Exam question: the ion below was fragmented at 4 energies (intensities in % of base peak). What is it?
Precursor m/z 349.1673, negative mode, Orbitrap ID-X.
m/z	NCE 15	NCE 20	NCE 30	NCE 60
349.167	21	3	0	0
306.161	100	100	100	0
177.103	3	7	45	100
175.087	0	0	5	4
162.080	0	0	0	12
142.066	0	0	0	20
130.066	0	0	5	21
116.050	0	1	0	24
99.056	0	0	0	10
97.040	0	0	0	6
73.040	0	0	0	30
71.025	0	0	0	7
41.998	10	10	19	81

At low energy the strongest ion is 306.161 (C19H20N3O-), but at high energy 177.103 (C10H13N2O-) outgrows it.
- The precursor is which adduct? [M-H]-
- Assigned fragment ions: 306.161 C19H20N3O-, 177.103 C10H13N2O-, 142.066 C10H8N-, 130.066 C9H8N-, 116.050 C8H6N-, 73.040 C2H5N2O-, 41.998 CNO-
- what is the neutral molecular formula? C20H22N4O2
- Report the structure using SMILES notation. CC(NC(=O)C(Cc1c[nH]c2ccccc12)NC(N)=O)c1ccccc1
